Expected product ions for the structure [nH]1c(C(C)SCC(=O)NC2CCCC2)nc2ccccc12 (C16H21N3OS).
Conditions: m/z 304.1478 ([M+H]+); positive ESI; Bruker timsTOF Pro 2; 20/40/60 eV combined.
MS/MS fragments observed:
#m/z (Th)	INTENSITY %	Ion
65.0389	2	C5H5+
92.0498	20	C6H6N+
119.0608	17	C7H7N2+
128.1075	5	C7H14NO+
143.0607	17	C9H7N2+
145.0765	100	C9H9N2+
177.0487	90	C9H9N2S+
179.0451	5
219.0594	24	C11H11N2OS+
304.1485	36	C16H22N3OS+
Collision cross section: 176.3
